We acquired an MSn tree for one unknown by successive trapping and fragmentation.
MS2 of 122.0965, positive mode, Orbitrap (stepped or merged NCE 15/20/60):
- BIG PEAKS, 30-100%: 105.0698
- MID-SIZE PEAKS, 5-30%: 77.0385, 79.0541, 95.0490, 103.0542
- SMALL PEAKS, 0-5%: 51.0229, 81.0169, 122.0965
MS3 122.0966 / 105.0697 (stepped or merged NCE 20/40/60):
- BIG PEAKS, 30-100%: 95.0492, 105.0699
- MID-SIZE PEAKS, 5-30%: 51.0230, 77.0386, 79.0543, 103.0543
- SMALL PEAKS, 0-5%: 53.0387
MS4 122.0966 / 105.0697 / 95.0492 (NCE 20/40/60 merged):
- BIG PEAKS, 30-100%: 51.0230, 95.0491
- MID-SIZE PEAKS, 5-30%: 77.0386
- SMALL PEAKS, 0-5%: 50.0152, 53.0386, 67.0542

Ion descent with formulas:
C8H12N+, minus H3N gives C8H9+
adduct: [M+H]+
formula: C8H11N
smiles: NCCc1ccccc1
name: Phenethylamine
reported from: Senegalia berlandieri, Homo sapiens and 10 more
